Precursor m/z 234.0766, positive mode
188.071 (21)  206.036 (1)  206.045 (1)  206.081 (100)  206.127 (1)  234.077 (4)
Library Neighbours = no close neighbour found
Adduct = [M+H]+
Neutral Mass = 233.0688
Formula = C12H11NO4
Fragments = 206.081 C11H12NO3+; 188.071 C11H10NO2+
Rdbe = 8
Groups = carboxylic acid; methoxy; benzene ring; pyridine
Smiles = COc1cc2ccc(C(=O)O)nc2cc1OC
Instrument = Orbitrap ID-X
Collision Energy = NCE 30
